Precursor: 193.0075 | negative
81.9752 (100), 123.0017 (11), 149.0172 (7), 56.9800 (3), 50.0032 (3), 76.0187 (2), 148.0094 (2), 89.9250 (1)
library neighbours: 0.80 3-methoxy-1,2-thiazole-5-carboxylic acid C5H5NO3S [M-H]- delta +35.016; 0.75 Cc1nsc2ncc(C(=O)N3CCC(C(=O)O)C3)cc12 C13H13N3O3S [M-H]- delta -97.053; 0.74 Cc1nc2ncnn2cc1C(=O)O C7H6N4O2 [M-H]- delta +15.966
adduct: [M-H]-
formula: C8H6N2O2S
fragments: 149.0172 C7H5N2S-
groups: carboxylic acid, pyridine
smiles: Cc1nsc2ncc(C(=O)O)cc12
name: 3-methyl-[1,2]thiazolo[5,4-b]pyridine-5-carboxylic acid
instrument: Orbitrap ID-X
collision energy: 60% (normalized)
